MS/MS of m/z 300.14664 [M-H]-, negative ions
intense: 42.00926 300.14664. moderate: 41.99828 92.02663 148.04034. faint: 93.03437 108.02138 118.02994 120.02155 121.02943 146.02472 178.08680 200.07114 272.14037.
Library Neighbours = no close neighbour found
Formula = C15H19N5O2
Precursor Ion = C15H18N5O2-
Diagnostic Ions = 41.99828 = cyanate
Smiles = CC(C)Oc1ccc(C(=O)N2CCC(c3nn[nH]n3)C2)cc1
Instrument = Orbitrap ID-X, MSn scans merged into one pseudo-MS2
Collision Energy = stepped or merged NCE 20/30/40/60
